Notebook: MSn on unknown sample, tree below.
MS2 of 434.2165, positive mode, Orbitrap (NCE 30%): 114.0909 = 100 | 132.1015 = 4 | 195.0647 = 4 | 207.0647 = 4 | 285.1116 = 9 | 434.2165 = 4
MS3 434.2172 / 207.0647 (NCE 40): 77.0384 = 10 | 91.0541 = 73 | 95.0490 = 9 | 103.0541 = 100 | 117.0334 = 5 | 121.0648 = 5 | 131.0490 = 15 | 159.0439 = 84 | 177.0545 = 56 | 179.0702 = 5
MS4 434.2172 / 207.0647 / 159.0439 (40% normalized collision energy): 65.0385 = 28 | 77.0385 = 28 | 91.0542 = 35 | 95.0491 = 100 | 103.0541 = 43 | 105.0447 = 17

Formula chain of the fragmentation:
C23H32NO7+, minus C12H21NO3 gives C11H11O4+, minus CH4O2 gives C10H7O2+
Which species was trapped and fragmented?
[M+H]+
Suggest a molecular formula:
C23H31NO7
Enter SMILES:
COc1c(C)c2c(c(O)c1CC=C(C)CCC(=O)OCCN1CCOCC1)C(=O)OC2
Library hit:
mycophenolate mofetil
